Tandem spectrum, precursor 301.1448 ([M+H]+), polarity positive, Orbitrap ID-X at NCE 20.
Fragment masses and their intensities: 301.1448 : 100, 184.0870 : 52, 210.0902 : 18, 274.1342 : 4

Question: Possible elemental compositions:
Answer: C19H16N4 (+0.1 ppm), C13H23F3O2S (+1.5 ppm), C8H21FN6O3S (-1.5 ppm), C9H25N4O3PS (-3.2 ppm), C18H20O4 (+4.5 ppm); 18 CHNOPSFCl formulas within 5 ppm
Question: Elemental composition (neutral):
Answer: C19H16N4
Question: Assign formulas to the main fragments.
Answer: 210.0902 C12H10N4+
Question: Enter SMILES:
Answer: c1ccc(CNc2c(-c3ccccc3)nc3ncccn23)cc1
Question: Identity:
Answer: N-benzyl-2-phenylimidazo[1,2-a]pyrimidin-3-amine
